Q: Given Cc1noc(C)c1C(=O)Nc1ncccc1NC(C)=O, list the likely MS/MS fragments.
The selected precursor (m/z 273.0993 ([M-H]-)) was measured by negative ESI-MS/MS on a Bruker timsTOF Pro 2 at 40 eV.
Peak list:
dominant (> 30 %): 108.0569 [C5H6N3-]; 134.0362 [C6H4N3O-]. intermediate (5–30 %): 96.0456 [C5H6NO-]; 118.0412 [C6H4N3-]; 132.0569 [C7H6N3-]; 144.0566; 147.0676; 148.0520 [C7H6N3O-]; 171.0674 [C9H7N4-]; 190.0623; 213.0784 [C11H9N4O-]. minor (≤ 5 %): 78.0353 [C5H4N-]; 82.0299 [C4H4NO-]; 107.0251 [C5H3N2O-]; 107.0488; 131.0490; 172.0517 [C9H6N3O-]; 186.0676 [C10H8N3O-]; 189.0782 [C9H9N4O-]; 231.0885 [C11H11N4O2-].
Ion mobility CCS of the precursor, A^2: 162.3
